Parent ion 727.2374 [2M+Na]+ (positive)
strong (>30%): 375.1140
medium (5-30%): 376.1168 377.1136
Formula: C20H20N2O2S
Can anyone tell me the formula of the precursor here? C40H40N4NaO4S2+
Which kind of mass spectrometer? Bruker timsTOF Pro 2
Which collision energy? stepped 20/40/60 eV
Collision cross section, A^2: 263.9
